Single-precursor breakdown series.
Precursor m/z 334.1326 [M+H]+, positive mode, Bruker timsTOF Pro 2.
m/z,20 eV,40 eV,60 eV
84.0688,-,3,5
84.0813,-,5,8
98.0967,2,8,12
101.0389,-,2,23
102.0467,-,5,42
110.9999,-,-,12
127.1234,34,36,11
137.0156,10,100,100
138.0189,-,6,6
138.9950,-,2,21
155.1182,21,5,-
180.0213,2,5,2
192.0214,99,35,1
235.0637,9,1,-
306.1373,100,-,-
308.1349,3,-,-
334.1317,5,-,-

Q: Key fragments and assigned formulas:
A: 306.1373 C16H21ClN3O+, 192.0214 C10H7ClNO+, 155.1182 C8H15N2O+, 127.1234 C7H15N2+, 110.9999 C6H4Cl+, 98.0967 C6H12N+
Q: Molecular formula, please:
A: C17H20ClN3O2
Q: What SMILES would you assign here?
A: CC(C)C1C(=O)NCCN1Cc1ncc(-c2cccc(Cl)c2)o1
